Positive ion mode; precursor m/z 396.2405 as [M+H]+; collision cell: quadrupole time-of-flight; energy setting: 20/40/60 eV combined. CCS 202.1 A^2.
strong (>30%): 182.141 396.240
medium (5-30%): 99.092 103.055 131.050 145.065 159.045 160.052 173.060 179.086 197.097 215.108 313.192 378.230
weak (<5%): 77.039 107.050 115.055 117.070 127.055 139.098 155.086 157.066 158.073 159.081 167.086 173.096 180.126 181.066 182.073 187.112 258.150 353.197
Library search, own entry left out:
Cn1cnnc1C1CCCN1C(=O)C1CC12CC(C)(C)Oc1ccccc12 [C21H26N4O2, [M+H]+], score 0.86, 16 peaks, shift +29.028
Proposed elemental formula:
C22H29N5O2
Going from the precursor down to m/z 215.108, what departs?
C8H15N5
Canonical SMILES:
Cc1nc(CN2CCN(C(=O)C3CC34CC(C)(C)Oc3ccccc34)CC2)n[nH]1
